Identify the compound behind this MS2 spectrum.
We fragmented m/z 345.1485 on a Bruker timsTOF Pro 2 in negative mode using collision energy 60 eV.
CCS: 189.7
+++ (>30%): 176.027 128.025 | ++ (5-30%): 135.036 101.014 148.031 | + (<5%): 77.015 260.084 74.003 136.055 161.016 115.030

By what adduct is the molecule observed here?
[M-H]-
Monoisotopic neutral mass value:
346.1554
Give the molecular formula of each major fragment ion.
148.031 C7H3FN3-; 135.036 C7H4FN2-
Which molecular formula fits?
C16H19FN6O2
Moieties:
amide, lactam, benzene ring, aryl fluoride
Inferred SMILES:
CC(C)n1nnnc1-c1ccc(NC(=O)CN2CCCC2=O)cc1F
